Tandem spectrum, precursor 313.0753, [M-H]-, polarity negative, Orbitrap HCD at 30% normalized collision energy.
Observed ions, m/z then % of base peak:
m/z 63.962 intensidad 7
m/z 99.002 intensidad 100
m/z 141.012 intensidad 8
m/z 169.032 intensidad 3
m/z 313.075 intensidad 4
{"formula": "C15H14N4O2S", "precursor_ion": "C15H13N4O2S-", "rdbe": "11", "smiles": "O=C(CCCc1nc(-c2ccccc2)no1)Nc1nccs1"}
